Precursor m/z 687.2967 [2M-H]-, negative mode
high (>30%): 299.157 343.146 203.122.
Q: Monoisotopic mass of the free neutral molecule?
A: 344.1536
Q: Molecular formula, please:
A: C19H21FN2O3
Q: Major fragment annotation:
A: 343.146 C19H20FN2O3-
Q: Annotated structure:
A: O=C(O)C1CC2CCCCC2N1Cc1coc(-c2cccc(F)c2)n1
Q: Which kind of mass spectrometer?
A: Bruker timsTOF Pro 2
Q: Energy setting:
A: 60 eV
Q: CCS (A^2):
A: 253.5
